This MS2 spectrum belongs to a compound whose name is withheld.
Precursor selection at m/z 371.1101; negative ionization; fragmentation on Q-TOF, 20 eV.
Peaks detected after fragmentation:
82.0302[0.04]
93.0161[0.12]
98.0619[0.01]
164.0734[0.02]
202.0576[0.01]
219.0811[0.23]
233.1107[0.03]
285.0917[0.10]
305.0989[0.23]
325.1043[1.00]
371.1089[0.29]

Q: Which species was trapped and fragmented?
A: [M+HCOO]-
Q: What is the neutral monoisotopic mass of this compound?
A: 326.1112
Q: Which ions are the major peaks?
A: 325.1043 C12H19F2N2O4S-, 219.0811 C8H15N2O3S-, 93.0161 C3H3F2O-
Q: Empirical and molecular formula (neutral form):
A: C12H20F2N2O4S
Q: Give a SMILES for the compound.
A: CCS(=O)(=O)N1CCCC(C(=O)N2CC(O)(C(F)F)C2)C1
